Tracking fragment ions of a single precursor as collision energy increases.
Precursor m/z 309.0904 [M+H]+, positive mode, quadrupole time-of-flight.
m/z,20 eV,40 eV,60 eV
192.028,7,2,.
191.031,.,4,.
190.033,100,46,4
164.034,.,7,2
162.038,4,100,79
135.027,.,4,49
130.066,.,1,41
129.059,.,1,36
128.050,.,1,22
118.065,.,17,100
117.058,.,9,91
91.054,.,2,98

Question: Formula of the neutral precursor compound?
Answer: C14H16N2O4S
Question: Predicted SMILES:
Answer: COC(=O)C(CO)NC(=O)c1cc(C)sc1-n1cccc1
